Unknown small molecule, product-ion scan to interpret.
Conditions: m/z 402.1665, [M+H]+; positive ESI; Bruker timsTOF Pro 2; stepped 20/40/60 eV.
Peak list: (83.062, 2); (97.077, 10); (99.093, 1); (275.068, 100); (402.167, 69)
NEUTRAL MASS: 401.1585
PRECURSOR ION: C18H26F2N3O3S+
FRAGMENTS: 275.068 C11H13F2N2O2S+; 97.077 C5H9N2+
FORMULA: C18H25F2N3O3S
RDBE: 7
GROUPS: amide; tertiary amine; sulfonamide; benzene ring; piperazine; aryl fluoride
SMILES: O=C(CN1CCN(S(=O)(=O)c2cc(F)ccc2F)CC1)NC1CCCCC1
NAME: N-cyclohexyl-2-[4-(2,5-difluorobenzenesulfonyl)piperazin-1-yl]acetamide
